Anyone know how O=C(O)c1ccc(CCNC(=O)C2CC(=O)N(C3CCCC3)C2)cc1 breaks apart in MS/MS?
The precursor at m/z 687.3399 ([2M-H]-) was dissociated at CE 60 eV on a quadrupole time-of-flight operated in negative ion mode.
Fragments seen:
# STRONG (30-100%)
202.088 343.167 231.114
# MEDIUM (5-30%)
299.176 98.025 135.045 127.051
# WEAK (0-5%)
195.114
Collision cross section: 258.2
